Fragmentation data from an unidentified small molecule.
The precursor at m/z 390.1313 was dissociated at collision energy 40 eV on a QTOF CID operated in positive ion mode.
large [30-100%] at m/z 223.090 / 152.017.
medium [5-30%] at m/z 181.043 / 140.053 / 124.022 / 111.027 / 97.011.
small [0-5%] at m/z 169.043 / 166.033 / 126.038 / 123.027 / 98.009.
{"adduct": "[M+H]+", "formula": "C19H23N3O2S2", "name": "4-cyclopropyl-N-(1-oxo-1-{4H,5H,6H,7H-thieno[3,2-c]pyridin-5-yl}pentan-2-yl)-1,3-thiazole-5-carboxamide", "smiles": "CCCC(NC(=O)c1scnc1C1CC1)C(=O)N1CCc2sccc2C1"}
